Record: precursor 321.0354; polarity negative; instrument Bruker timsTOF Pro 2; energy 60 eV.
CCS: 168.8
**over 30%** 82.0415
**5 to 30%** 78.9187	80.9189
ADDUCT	[M-H]-
FORMULA	C13H15BrN4O
DIAGNOSTIC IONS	78.9187 = bromide
GROUPS	amide, benzene ring, aryl bromide
SMILES	Cc1c(Br)cccc1C(=O)NCCn1cnnc1C
NAME	3-bromo-2-methyl-N-[2-(3-methyl-4H-1,2,4-triazol-4-yl)ethyl]benzamide
